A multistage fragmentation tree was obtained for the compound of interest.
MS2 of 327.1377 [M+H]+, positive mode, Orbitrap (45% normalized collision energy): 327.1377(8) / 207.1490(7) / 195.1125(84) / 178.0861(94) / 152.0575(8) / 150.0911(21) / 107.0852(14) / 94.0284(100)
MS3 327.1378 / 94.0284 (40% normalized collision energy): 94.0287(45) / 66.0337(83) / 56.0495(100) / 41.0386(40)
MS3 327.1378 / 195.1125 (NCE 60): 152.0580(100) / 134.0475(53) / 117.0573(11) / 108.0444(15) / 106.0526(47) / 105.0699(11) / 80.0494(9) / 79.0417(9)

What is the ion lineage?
C15H23N2O4S+, minus C10H19NO3S gives C5H4NO+
C15H23N2O4S+, minus C5H8O2S gives C10H15N2O2+
1. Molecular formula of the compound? C15H22N2O4S
2. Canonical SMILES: CC(C)Cc1cc(C(=O)NC2(C)CCS(=O)(=O)C2)cc(=O)[nH]1
